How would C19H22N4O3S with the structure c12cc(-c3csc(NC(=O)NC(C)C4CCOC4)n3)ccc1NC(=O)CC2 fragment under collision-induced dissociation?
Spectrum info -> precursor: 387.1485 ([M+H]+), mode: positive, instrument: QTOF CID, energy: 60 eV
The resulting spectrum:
tall, over 30%:
160.0760 / 162.0380 / 192.0565 / 204.0546 / 219.0594 / 246.0701
medium, 5 to 30%:
230.0389 / 272.0487
